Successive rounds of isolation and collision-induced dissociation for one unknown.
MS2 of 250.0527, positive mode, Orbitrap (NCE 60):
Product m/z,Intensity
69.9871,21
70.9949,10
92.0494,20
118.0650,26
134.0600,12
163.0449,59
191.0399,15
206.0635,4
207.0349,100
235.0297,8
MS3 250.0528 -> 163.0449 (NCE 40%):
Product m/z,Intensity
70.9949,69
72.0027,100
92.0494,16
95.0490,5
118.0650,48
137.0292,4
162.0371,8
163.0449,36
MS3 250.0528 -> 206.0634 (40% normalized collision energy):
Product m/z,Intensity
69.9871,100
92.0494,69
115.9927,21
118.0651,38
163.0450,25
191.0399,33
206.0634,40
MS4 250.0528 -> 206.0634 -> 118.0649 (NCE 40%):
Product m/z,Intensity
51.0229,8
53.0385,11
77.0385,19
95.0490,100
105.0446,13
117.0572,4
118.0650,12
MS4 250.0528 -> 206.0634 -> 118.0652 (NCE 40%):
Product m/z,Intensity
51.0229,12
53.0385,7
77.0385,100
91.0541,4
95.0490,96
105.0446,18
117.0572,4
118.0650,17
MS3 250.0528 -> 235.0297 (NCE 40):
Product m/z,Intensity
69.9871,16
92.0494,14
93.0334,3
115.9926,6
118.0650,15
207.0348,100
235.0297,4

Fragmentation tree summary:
C12H12NO3S+ -(C3H3O3)-> C9H9NS+
C12H12NO3S+ -(CO2)-> C11H12NOS+
C12H12NO3S+ -(CH3)-> C11H9NO3S+
{"adduct": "[M+H]+", "formula": "C12H11NO3S", "smiles": "COc1ccc(-c2nc(C)c(C(=O)O)s2)cc1"}
